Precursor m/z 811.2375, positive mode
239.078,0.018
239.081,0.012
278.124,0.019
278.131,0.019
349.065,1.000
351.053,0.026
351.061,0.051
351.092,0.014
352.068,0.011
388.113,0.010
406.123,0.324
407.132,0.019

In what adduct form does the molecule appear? [2M+H]+. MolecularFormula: C22H19N3O3S. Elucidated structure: O=C(Nc1cccc(C(=O)NC2CC2)c1)c1ccc(NC(=O)c2cccs2)cc1. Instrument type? Bruker timsTOF Pro 2. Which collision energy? 40 eV. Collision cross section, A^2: 286.0.
